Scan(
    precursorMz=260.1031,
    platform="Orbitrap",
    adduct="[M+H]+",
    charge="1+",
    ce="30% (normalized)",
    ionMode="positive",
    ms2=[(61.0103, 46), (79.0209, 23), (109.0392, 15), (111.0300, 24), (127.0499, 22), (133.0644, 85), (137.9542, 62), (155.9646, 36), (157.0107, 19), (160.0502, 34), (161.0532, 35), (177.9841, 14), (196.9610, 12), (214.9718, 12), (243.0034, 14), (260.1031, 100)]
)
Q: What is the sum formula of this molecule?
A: C13H13N3O3
